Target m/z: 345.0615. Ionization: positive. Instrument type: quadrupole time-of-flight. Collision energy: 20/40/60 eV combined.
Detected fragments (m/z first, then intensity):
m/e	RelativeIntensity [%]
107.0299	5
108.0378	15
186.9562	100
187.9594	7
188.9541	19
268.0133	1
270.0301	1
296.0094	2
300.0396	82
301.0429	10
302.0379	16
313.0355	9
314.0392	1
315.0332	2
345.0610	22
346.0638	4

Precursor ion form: [M+H]+
Assigned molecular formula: C14H18BrFN2O2
Neutral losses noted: CH4O (methanol) to 313.0355, CH3NO (formamide (or NH3 + CO)) to 300.0396
Which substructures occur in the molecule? amide; methoxy; tertiary amine; benzene ring; pyrrolidine; aryl fluoride; aryl bromide
Structure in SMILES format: COCC1(C(N)=O)CCCN1Cc1cccc(Br)c1F
